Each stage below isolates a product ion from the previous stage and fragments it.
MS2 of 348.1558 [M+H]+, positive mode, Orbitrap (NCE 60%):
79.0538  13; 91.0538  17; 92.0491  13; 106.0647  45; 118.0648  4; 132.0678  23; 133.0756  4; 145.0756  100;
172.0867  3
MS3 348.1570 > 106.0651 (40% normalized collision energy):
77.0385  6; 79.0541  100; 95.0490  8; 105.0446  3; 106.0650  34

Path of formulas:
C18H18N7O+ -(C11H10N6O)-> C7H8N+
Question: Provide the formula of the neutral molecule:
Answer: C18H17N7O
Question: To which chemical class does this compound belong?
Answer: Benzene and substituted derivatives / Phenylacetamides
Question: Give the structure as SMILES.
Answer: O=C(NCCc1nc2ccccc2[nH]1)C(c1ccccc1)n1cnnn1
